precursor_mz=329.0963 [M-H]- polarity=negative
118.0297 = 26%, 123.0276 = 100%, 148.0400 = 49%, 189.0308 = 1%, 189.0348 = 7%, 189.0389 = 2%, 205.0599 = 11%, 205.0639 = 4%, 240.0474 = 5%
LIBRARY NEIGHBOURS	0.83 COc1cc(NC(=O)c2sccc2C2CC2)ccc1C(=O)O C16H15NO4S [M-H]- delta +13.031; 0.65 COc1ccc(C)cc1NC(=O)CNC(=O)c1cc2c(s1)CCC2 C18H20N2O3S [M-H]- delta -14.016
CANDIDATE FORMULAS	C17H18N2O3S (-0.7 ppm), C14H19FN2O4S (-4.2 ppm), C15H15FN6S (-8.2 ppm); 75 CHNOPSFCl formulas within 10 ppm
FORMULA	C17H18N2O3S
FRAGMENTS	148.0400 C8H6NO2-; 123.0276 C7H7S-; 118.0297 C7H4NO-
SMILES	C1(c2ccsc2C(=O)Nc2cc(C(=O)NC)ccc2OC)CC1
INSTRUMENT	Bruker timsTOF Pro 2
COLLISION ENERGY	40 eV
CCS	182.9
